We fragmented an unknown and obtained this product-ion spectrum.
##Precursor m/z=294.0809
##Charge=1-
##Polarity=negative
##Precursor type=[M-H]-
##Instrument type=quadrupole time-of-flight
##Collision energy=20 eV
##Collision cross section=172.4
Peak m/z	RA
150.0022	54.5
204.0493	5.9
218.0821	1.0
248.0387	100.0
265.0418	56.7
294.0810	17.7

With [M-H]- as the ion type, we get M = 294.0809 + 1.0073 = 295.0882.
Formula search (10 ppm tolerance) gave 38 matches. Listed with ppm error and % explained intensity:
C8H16F3NO7 +1.0 ppm, 100%
C14H17NO4S +1.2 ppm, 100%
C6H17Cl2F2N7 -3.0 ppm, 100%
Fragment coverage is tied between C14H17NO4S and C8H16F3NO7; the assignment is C14H17NO4S (+1.2 ppm, RDBE 7).
Taking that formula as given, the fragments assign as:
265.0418 C12H11NO4S-, loss of C2H5
248.0387 C12H10NO3S-, loss of C2H6O
204.0493 C11H10NOS-, loss of C3H6O3
150.0022 C7H4NOS-, loss of C7H12O3
Bond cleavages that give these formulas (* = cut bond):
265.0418 *S(=O)c1ccccc1C(=O)NC1CC(C(=O)O)C1
248.0387 *C(=O)C1CC(NC(=O)c2ccccc2S(*)=O)C1
Assigned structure CCS(=O)c1ccccc1C(=O)NC1CC(C(=O)O)C1; molecular formula C14H17NO4S.
